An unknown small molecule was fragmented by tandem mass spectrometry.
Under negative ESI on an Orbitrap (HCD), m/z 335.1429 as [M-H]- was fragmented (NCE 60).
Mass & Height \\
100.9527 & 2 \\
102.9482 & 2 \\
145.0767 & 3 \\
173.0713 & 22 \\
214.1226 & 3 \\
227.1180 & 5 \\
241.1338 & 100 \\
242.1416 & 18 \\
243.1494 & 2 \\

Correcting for [M-H]-, the parent compound comes out at 335.1429 + 1.0073 = 336.1502 Da.
Formula: C17H24N2O3S, -1.7 ppm, RDBE 7 (one of 25 candidates at 5 ppm).
Identify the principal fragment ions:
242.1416 C15H18N2O-, loss of C2H5O2S
241.1338 C15H17N2O-, loss of C2H6O2S
227.1180 C14H15N2O-, loss of C3H8O2S
173.0713 C10H9N2O-, loss of C7H14O2S
Assign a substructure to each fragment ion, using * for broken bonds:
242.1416 *N1CCCc2ccc(NC(=O)C3CCCC3)cc21
241.1338 *N1CCCc2ccc(NC(=O)C3CCCC3)cc21
173.0713 *C(=O)Nc1ccc2c(c1)N(*)CCC2
Match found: C17H24N2O3S / CCS(=O)(=O)N1CCCc2ccc(NC(=O)C3CCCC3)cc21
